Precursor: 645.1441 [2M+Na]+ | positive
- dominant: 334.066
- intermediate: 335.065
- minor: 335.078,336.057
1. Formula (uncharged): C13H17N3O2S2
2. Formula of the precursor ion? C26H34N6NaO4S4+
3. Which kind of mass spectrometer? Bruker timsTOF Pro 2
4. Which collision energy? 20 eV
5. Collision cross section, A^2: 239.3
